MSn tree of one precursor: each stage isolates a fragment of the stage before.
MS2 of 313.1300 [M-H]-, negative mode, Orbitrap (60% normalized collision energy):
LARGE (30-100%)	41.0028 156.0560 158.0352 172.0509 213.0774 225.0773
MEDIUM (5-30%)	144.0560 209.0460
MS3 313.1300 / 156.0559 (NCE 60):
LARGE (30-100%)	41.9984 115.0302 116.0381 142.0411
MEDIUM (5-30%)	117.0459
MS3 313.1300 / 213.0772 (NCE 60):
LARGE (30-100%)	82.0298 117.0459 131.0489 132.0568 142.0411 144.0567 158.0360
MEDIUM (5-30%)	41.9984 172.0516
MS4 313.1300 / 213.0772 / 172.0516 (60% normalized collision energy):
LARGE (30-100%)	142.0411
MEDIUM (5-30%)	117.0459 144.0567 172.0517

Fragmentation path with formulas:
C16H17N4O3-, minus C5H8O2 gives C11H9N4O-, minus C2H3N gives C9H6N3O-
Q: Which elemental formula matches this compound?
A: C16H18N4O3
Q: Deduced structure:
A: CCOC(=O)CCc1c(C)[nH]n(-c2nc3ccccc3[nH]2)c1=O
Q: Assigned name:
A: ethyl 3-[1-(1H-benzimidazol-2-yl)-5-hydroxy-3-methyl-1H-pyrazol-4-yl]propanoate
